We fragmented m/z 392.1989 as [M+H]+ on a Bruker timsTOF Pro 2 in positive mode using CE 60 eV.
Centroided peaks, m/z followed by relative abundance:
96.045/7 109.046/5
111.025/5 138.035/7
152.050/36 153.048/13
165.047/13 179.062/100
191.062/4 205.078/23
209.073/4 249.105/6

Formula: C20H26FN3O4
Fragments: 249.105 C13H14FN2O2+, 205.078 C11H10FN2O+, 179.062 C9H8FN2O+, 165.047 C8H6FN2O+, 153.048 C7H6FN2O+, 138.035 C7H5FNO+, 109.046 C7H6F+, 96.045 C5H6NO+
Diagnostic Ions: 109.046 = fluorobenzyl
Groups: amide; benzene ring; morpholine; aryl fluoride
Smiles: CCOC(C(=O)NCC1(C)CN(c2nc3c(F)cccc3o2)CCO1)C1CC1
Name: 2-cyclopropyl-2-ethoxy-N-{[4-(4-fluoro-1,3-benzoxazol-2-yl)-2-methylmorpholin-2-yl]methyl}acetamide
